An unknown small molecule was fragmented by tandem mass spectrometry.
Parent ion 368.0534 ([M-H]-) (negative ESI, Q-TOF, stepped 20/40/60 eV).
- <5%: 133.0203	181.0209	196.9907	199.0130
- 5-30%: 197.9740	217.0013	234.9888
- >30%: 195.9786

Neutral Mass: 369.0604
Precursor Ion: C15H10ClF3N5O-
Fragments: 195.9786 C6H2ClF3NO-
Formula: C15H11ClF3N5O
Rdbe: 11
Groups: benzene ring; pyridine; trifluoromethyl; aryl chloride
Name: 1-[(1-benzyl-1H-1,2,3,4-tetrazol-5-yl)methyl]-3-chloro-5-(trifluoromethyl)-1,2-dihydropyridin-2-one
Smiles: O=c1c(Cl)cc(C(F)(F)F)cn1Cc1nnnn1Cc1ccccc1
